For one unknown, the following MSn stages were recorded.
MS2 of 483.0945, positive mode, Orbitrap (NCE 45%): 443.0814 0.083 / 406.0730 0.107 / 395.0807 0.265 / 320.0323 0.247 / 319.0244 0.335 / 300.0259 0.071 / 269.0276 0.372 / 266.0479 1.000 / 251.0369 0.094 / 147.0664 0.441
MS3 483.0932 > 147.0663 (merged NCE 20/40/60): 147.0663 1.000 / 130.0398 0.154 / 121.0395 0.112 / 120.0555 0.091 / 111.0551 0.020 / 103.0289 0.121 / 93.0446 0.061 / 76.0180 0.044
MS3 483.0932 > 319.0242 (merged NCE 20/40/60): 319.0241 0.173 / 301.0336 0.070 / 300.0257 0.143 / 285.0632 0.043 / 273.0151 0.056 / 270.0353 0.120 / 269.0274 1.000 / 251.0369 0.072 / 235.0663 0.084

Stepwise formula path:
C23H15ClF3N6O+ -(C16H8ClF3N2O)-> C7H7N4+
C23H15ClF3N6O+ -(C7H8N4O)-> C16H7ClF3N2+
{"adduct": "[M+H]+", "formula": "C23H14ClF3N6O", "smiles": "[O-][n+]1cccc(-c2nc3c(Cl)cccc3cc2C(Nc2ncnc3cccnc23)C(F)(F)F)c1", "name": "Seletalisib"}
